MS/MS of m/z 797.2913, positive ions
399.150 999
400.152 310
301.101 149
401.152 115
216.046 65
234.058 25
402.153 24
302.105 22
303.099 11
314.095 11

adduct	[2M+H]+
formula	C20H22N4O3S
instrument	Bruker timsTOF Pro 2
collision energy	40 eV
ccs	255.7
